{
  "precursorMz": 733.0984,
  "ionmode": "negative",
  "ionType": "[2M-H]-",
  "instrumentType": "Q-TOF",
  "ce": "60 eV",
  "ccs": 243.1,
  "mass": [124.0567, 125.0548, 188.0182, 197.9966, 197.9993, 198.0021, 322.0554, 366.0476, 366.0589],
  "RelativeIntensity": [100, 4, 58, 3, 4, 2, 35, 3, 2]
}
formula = C16H14FNO6S
fragments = 322.0554 C15H13FNO4S-; 188.0182 C7H7FNO2S-; 124.0567 C7H7FN-
smiles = Cc1ccc(F)cc1NS(=O)(=O)c1cc2c(c(C(=O)O)c1)OCCO2
